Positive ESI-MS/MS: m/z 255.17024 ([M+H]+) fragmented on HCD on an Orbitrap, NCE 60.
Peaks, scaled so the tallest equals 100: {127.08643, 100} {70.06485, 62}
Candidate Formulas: C13H22N2O3 (-0.3 ppm), C11H24F2N2S (+0.5 ppm), C8H23ClN6O (+3.1 ppm), C7H23N6O2P (+3.7 ppm), C10H23FN2O4 (-4.8 ppm)
Formula: C13H22N2O3
Fragments: 127.08643 C6H11N2O+, 70.06485 C4H8N+
Groups: lactam; carbamate; piperidine
Smiles: CC(C)(C)OC(=O)N1CCCC2(CNC(=O)C2)C1
